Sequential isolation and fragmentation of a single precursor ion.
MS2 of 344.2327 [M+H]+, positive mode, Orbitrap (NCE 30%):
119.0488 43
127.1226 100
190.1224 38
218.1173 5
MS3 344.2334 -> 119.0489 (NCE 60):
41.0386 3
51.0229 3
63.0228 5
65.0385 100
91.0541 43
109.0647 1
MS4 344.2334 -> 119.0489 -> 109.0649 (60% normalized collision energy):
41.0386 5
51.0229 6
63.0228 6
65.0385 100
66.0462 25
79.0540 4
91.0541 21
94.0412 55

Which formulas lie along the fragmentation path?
C20H30N3O2+ -(C12H23N3O)-> C8H7O+
- Neutral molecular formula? C20H29N3O2
- SMILES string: Cc1ccc(C(=O)NC(C(=O)N2CCN3CCCC3C2)C(C)C)cc1
